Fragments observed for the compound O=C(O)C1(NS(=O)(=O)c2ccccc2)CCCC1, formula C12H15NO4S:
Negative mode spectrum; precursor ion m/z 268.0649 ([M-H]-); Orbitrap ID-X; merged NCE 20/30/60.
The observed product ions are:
[268.0643]=55 [156.0120]=86 [141.0010]=100 [93.0342]=5 [92.0502]=40 [79.9808]=5 [78.9730]=4 [63.9620]=28
